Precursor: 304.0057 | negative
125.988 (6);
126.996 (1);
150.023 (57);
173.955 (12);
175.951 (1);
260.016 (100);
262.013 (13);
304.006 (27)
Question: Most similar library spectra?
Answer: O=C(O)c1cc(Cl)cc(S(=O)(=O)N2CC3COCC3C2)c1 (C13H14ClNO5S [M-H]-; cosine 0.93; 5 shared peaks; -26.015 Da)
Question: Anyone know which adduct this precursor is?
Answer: [M-H]-
Question: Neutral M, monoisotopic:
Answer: 305.0125
Question: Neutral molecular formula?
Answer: C11H12ClNO5S
Question: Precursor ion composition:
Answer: C11H11ClNO5S-
Question: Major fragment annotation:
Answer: 260.016 C10H11ClNO3S-; 173.955 C6H3ClO2S-; 150.023 C4H8NO3S-
Question: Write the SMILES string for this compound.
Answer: C1CN(S(=O)(=O)c2cc(C(=O)O)ccc2Cl)CCO1
Question: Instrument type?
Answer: Bruker timsTOF Pro 2
Question: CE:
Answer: 20 eV
Question: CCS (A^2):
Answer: 165.1
